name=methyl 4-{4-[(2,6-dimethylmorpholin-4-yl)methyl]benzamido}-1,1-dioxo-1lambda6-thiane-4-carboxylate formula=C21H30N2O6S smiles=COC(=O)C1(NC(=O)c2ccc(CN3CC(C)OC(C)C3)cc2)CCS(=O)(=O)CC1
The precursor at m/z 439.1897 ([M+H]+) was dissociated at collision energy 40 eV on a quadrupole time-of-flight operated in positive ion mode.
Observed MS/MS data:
strong (>30%): 134.061 [C8H8NO+] 324.091 [C15H18NO5S+]
medium (5-30%): 106.066 [C7H8N+] 114.092 [C6H12NO+] 118.042 [C8H6O+] 183.105 204.102 [C12H14NO2+] 242.118 [C15H16NO2+] 296.096 [C14H18NO4S+] 306.081 [C15H16NO4S+] 439.191 [C21H31N2O6S+]
weak (<5%): 149.060 198.092 [C13H12NO+] 199.099 210.092 [C14H12NO+] 232.134 [C14H18NO2+]
CCS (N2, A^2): 203.4
